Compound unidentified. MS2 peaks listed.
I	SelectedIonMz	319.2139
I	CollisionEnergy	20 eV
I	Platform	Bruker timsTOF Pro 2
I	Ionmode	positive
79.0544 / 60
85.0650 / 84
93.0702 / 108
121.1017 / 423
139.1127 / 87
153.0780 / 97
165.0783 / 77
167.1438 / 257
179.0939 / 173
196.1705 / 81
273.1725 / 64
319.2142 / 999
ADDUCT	[M+H]+
FORMULA	C17H26N4O2
SMILES	c1cnc(N)c(C(=O)N(C)C2CC(OCC)C23CCCCC3)n1
NAME	3-amino-N-{3-ethoxyspiro[3.5]nonan-1-yl}-N-methylpyrazine-2-carboxamide
